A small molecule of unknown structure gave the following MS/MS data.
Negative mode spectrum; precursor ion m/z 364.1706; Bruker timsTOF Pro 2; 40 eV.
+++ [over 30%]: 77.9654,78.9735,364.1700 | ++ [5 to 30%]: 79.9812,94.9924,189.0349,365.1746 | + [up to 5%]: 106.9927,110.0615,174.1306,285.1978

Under [M-H]-, neutral M equals 364.1706 + 1.0073 = 365.1779 Da.
Considering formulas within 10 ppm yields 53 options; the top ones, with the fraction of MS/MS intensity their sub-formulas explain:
C18H27N3O3S +1.5 ppm, 89%
C15H28FN3O4S -1.6 ppm, 89%
C16H32NO4PS -3.0 ppm, 89%
C12H28N7O2PS +4.4 ppm, 89%
C11H24FN9O2S +5.8 ppm, 89%
Candidate C18H27N3O3S preferred (+1.5 ppm, RDBE 7); candidates such as C15H28FN3O4S achieve the same coverage only with more heteroatom kinds.
Sub-formulas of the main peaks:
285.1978 C18H25N2O-, loss of HNO2S
94.9924 H3N2O2S-, loss of C18H23NO
79.9812 H2NO2S-, loss of C18H24N2O
78.9735 HNO2S-, loss of C18H25N2O
77.9654 NO2S-, loss of C18H26N2O
These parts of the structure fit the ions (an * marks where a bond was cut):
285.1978 *N1CCC(C(=O)N2CCCC(c3ccccc3)CC2)CC1
94.9924 *N(*)S(N)(=O)=O
79.9812 *S(N)(=O)=O
78.9735 *S(N)(=O)=O
Verdict: NS(=O)(=O)N1CCC(C(=O)N2CCCC(c3ccccc3)CC2)CC1 (formula C18H27N3O3S).
